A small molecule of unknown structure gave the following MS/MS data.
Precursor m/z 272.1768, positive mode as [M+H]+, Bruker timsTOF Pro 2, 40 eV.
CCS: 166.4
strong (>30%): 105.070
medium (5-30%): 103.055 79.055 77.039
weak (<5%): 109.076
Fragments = 105.070 C8H9+, 103.055 C8H7+, 79.055 C6H7+, 77.039 C6H5+
Diagnostic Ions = 77.039 = phenyl
Formula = C16H21N3O
Rdbe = 8
Smiles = Cc1ccc(Cn2nc(C)c(CCC(N)=O)c2C)cc1
